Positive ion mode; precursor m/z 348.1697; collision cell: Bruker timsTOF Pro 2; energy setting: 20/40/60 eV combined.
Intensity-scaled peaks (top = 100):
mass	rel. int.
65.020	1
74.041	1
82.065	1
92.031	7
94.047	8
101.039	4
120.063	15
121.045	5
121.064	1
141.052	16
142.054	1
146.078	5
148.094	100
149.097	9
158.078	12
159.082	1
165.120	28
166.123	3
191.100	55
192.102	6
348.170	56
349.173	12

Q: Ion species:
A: [M+H]+
Q: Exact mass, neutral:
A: 347.1621
Q: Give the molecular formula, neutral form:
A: C16H21F4N3O
Q: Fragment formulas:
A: 191.100 C8H13F2N2O+; 165.120 C7H15F2N2+; 158.078 C8H10F2N+; 148.094 C7H12F2N+; 141.052 C8H7F2+; 120.063 C5H8F2N+; 94.047 C3H6F2N+; 92.031 C3H4F2N+
Q: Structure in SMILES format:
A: C(C(F)F)N1CCC(NC(=O)NCCc2c(F)cccc2F)CC1
